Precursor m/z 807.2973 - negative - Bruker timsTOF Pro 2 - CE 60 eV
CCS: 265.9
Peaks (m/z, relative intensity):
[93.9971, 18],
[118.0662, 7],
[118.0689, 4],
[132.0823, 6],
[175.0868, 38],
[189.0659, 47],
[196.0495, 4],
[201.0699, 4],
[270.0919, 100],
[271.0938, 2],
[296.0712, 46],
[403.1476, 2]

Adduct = [2M-H]-
Formula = C19H24N4O4S
Rdbe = 10
Smiles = CNS(=O)(=O)Cc1ccc(CNC(=O)CNC(=O)NCc2ccccc2)cc1
